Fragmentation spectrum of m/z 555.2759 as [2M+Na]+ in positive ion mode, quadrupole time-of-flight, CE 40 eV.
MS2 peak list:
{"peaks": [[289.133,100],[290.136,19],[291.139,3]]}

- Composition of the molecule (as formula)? C14H19FN2O2
- Sum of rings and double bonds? 6
